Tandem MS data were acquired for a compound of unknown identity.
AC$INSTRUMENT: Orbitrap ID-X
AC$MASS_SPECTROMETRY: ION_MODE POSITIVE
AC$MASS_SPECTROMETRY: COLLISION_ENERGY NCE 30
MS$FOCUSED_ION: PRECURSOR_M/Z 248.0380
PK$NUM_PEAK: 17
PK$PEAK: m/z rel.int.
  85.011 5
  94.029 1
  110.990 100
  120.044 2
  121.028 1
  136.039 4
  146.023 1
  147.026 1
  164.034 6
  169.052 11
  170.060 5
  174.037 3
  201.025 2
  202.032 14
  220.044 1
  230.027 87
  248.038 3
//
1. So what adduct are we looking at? [M+H]+
2. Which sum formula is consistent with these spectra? C12H9NO3S
3. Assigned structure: c1cc(NC(=O)c2cccs2)cc(C(=O)O)c1
